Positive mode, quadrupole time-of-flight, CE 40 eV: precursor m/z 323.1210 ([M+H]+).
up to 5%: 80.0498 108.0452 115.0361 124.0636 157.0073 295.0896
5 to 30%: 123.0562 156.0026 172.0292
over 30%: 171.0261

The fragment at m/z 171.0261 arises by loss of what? C8H12N2O. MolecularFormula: C16H16F2N2O3. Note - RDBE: 9. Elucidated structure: O(C)c1c(F)ccc(F)c1C(=O)NCc1ccnc(OCC)c1.
